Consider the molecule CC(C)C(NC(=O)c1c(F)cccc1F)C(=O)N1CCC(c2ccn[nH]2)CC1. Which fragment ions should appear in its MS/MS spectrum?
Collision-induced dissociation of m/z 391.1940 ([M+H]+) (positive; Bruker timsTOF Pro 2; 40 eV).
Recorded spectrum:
Peak m/z	152.1190	141.0155	212.0889	150.1035	135.0927
Rel. Int.	100.0	58.1	34.4	12.6	3.8
ion	-	C7H3F2O+	C11H12F2NO+	-	-
CCS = 184.9
